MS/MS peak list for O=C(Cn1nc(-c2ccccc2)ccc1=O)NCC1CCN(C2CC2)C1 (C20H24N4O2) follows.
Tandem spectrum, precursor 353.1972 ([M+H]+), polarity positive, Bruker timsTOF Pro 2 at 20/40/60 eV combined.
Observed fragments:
353.199; 100 C20H25N4O2+ | 185.072; 73 C11H9N2O+ | 157.074; 18 | 213.067; 11 C12H9N2O2+ | 130.066; 10 | 128.060; 5 | 215.083; 4 C12H11N2O2+ | 129.065; 4 | 141.139; 4 C8H17N2+ | 124.113; 3 C8H14N+ | 142.066; 3 | 140.051; 3
CCS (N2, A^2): 189.3
